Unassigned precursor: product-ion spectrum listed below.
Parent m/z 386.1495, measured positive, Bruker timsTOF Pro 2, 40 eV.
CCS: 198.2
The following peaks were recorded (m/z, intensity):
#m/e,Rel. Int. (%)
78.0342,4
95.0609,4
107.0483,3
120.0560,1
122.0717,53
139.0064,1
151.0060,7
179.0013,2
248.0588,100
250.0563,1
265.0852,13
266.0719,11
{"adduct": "[M+H]+", "neutral_mass": "385.1418", "precursor_ion": "C18H21ClN7O+", "fragments": "265.0852 C12H14ClN4O+, 248.0588 C12H11ClN3O+, 122.0717 C6H8N3+, 95.0609 C5H7N2+, 78.0342 C5H4N+", "formula": "C18H20ClN7O", "rdbe": "12", "groups": "amide; benzene ring; aryl chloride", "name": "1-(2-chlorophenyl)-5-propyl-N-[1-(4H-1,2,4-triazol-3-yl)cyclobutyl]-1H-1,2,4-triazole-3-carboxamide", "smiles": "CCCc1nc(C(=O)NC2(c3nnc[nH]3)CCC2)nn1-c1ccccc1Cl"}
